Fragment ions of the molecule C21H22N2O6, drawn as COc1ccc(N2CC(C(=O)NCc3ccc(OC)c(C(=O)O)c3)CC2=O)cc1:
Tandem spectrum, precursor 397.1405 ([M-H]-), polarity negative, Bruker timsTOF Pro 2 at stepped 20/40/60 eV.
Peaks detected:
98.025 (18, C4H4NO2-), 160.077 (3, C10H10NO-), 188.072 (12, C11H10NO2-), 190.088 (7, C11H12NO2-), 218.083 (100, C12H12NO3-), 230.082 (2, C13H12NO3-), 397.141 (6, C21H21N2O6-)
